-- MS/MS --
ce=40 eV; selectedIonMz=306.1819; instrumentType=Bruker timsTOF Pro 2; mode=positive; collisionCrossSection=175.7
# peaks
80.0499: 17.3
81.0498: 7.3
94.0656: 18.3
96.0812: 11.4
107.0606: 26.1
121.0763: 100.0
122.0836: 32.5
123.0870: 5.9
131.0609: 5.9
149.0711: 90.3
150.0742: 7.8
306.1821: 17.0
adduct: [M+H]+
formula: C16H23N3O3
rdbe: 7
smiles: Cn1cncc1C1CC1C(=O)N1CCCC(CCC(=O)O)C1
name: rac-3-{1-[(1R,2R)-2-(1-methyl-1H-imidazol-5-yl)cyclopropanecarbonyl]piperidin-3-yl}propanoic acid
